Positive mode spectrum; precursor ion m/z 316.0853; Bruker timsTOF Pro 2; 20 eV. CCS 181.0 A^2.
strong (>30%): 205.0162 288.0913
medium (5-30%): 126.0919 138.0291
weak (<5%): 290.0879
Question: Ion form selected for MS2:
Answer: [M+H-NH3]+
Question: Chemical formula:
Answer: C16H17ClN4O2
Question: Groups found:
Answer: amide; benzene ring; pyrazole; aryl chloride
Question: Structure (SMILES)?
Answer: NC(=O)C1(NC(=O)c2ccn(-c3ccc(Cl)cc3)n2)CCCC1
